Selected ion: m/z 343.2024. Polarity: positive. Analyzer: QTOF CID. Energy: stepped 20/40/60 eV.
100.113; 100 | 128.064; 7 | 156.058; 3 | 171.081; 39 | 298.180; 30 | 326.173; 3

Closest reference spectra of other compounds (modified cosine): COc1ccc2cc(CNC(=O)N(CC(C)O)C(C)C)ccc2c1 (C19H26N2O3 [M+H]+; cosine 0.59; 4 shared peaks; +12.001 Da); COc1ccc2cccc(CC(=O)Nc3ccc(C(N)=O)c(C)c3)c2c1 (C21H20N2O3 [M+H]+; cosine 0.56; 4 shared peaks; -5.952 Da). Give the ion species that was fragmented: [M+H]+. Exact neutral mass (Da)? 342.1943. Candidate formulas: C12H28ClFN6O2 (+1.4 ppm), C20H26N2O3 (+2.3 ppm), C15H32FO5P (-5.9 ppm), C17H30N2O3S (-7.6 ppm), C15H24F2N6O (-8.3 ppm); 39 CHNOPSFCl formulas within 10 ppm. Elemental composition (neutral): C20H26N2O3. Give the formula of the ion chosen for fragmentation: C20H27N2O3+. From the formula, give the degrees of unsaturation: 9. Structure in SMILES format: COc1ccc2cccc(CC(=O)NC(C)(CC(C)C)C(N)=O)c2c1.
